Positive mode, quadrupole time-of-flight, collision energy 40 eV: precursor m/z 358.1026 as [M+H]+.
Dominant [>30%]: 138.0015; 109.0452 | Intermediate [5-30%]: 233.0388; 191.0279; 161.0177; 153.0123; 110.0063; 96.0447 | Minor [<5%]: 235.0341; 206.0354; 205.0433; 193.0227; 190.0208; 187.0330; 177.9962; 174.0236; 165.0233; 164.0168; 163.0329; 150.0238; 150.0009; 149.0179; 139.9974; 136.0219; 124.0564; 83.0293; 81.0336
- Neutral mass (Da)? 357.0947
- From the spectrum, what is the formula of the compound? C18H16FN3O2S
- Exercise: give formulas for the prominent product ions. 110.0063 C5H4NS+, 109.0452 C7H6F+, 96.0447 C5H6NO+
- Propose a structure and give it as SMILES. Cc1cc(CSc2ncccc2C(=O)NCc2ccc(F)cc2)no1
